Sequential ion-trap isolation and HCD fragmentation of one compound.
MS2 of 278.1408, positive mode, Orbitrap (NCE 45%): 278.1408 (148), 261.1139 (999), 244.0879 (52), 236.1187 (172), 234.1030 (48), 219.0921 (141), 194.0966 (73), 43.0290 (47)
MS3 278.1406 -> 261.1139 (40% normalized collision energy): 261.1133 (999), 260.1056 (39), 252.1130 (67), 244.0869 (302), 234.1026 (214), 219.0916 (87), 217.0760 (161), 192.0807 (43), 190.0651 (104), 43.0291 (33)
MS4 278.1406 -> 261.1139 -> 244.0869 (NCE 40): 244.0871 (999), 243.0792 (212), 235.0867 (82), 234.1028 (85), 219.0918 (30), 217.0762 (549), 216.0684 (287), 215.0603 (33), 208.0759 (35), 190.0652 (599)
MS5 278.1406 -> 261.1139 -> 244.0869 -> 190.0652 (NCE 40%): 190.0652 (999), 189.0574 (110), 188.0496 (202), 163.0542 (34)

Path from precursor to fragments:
C16H16N5+ -(H3N)-> C16H13N4+ -(H3N)-> C16H10N3+ -(C2H2N2)-> C14H8N+
Question: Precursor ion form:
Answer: [M+H]+
Question: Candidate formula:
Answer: C16H15N5
Question: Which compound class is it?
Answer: Indoles
Question: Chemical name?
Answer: dapi
Question: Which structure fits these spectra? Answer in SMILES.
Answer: N=C(N)c1ccc(-c2cc3ccc(C(=N)N)cc3[nH]2)cc1
